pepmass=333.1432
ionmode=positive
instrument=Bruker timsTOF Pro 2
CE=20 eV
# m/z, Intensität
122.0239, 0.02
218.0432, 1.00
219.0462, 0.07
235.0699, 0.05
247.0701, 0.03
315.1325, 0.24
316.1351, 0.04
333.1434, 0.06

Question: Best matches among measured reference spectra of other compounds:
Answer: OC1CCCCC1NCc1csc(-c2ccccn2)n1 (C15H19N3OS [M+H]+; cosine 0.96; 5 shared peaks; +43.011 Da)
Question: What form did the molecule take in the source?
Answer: [M+H]+
Question: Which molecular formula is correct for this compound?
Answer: C15H19F3N2O3
Question: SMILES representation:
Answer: CC(Oc1ncccc1C(=O)NCC1(CO)CCC1)C(F)(F)F
